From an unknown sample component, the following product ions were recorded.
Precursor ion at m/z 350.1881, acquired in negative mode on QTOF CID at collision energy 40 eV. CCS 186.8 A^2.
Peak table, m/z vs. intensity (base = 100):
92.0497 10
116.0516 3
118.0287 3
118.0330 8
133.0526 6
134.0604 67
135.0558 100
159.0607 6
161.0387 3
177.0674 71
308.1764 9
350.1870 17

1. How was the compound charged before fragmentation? [M-H]-
2. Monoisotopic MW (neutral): 351.1947
3. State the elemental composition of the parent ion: C21H24N3O2-
4. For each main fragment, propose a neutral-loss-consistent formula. 177.0674 C9H9N2O2-, 135.0558 C7H7N2O-, 134.0604 C8H8NO-
5. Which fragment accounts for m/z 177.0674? C9H9N2O2-
6. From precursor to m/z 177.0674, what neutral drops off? C12H15N
7. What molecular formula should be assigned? C21H25N3O2
8. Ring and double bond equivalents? 11
9. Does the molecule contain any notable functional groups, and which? amide; tertiary amine; benzene ring; pyrrolidine
10. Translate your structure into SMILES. CC(=O)Nc1cccc(C(=O)NCc2ccccc2CN2CCCC2)c1
11. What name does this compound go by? 3-acetamido-N-({2-[(pyrrolidin-1-yl)methyl]phenyl}methyl)benzamide
